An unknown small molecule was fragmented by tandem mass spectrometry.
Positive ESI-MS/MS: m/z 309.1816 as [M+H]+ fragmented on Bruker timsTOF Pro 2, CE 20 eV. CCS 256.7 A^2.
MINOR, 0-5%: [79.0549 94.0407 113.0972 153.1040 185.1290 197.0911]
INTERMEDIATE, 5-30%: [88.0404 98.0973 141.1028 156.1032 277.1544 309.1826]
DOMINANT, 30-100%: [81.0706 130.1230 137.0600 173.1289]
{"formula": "C16H24N2O4", "smiles": "COCC1(CNC(=O)NCc2ccc(O)c(OC)c2)CCC1", "name": "1-[(4-hydroxy-3-methoxyphenyl)methyl]-3-{[1-(methoxymethyl)cyclobutyl]methyl}urea"}
